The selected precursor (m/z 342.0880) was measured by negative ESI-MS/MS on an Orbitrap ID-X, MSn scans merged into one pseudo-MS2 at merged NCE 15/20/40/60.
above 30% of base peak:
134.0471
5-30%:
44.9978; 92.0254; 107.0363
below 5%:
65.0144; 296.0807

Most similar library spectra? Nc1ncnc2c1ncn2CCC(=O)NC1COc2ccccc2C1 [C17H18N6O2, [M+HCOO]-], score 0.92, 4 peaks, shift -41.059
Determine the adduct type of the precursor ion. [M+HCOO]-
Exact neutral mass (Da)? 297.0896
Possible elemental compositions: C12H21Cl2NO3 (-0.2 ppm), C11H15N5O3S (+0.8 ppm), C11H12F5N3O (-0.9 ppm), C14H11F4N3 (+3.0 ppm); 16 CHNOPSFCl formulas within 5 ppm
Proposed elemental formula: C11H15N5O3S
Annotated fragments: 134.0471 C5H4N5-
Class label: 5-deoxyribonucleosides / 5-deoxy-5-thionucleosides
Which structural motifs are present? alcohol, thioether, imidazole, pyrimidine
What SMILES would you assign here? CSCC1OC(n2cnc3c(N)ncnc32)C(O)C1O
So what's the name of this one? 2-(6-aminopurin-9-yl)-5-(methylsulfanylmethyl)oxolane-3,4-diol
